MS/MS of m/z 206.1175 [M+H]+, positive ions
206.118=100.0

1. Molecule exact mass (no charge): 205.1103
2. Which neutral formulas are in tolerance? C12H15NO2 (-0.3 ppm), C5H15N7S (-3.6 ppm), C7H16ClN5 (+3.9 ppm)
3. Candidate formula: C12H15NO2
4. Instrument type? Orbitrap ID-X
5. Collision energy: NCE 20%
